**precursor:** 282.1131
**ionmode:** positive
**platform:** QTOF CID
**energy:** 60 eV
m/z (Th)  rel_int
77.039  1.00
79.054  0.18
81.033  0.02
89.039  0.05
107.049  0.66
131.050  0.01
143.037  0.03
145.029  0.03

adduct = [M+H]+
neutral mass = 281.1052
precursor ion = C17H16NO3+
fragments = 107.049 C7H7O+; 79.054 C6H7+; 77.039 C6H5+
diagnostic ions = 77.039 = phenyl
formula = C17H15NO3
rdbe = 11
groups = amide; phenol; benzene ring; furan
smiles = CN(Cc1cccc(O)c1)C(=O)c1cc2ccccc2o1
name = N-[(3-hydroxyphenyl)methyl]-N-methyl-1-benzofuran-2-carboxamide
